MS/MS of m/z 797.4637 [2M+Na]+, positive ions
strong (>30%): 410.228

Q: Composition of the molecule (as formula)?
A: C19H29N7O2
Q: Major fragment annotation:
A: 410.228 C19H29N7NaO2+
Q: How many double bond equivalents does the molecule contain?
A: 9
Q: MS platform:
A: Bruker timsTOF Pro 2
Q: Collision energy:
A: 60 eV
Q: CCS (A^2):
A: 279.7
